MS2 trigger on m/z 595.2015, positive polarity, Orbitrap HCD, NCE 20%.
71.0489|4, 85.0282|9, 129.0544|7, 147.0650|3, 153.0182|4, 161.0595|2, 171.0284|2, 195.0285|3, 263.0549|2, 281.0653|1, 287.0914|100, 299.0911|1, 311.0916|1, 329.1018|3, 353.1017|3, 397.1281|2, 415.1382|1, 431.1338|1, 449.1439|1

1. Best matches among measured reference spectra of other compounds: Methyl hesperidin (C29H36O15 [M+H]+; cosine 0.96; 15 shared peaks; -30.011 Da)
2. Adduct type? [M+H]+
3. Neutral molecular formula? C28H34O14
4. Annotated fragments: 287.0914 C16H15O5+; 153.0182 C7H5O4+; 129.0544 C6H9O3+; 85.0282 C4H5O2+; 71.0489 C4H7O+
5. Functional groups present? ketone; phenol; alcohol; methoxy; glycoside; benzene ring
6. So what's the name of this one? Poncirin
7. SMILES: COc1ccc(C2CC(=O)c3c(O)cc(OC4OC(CO)C(O)C(O)C4OC4OC(C)C(O)C(O)C4O)cc3O2)cc1
8. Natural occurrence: Citrus maxima, Citrus trifoliata, Citrus reticulata, among others
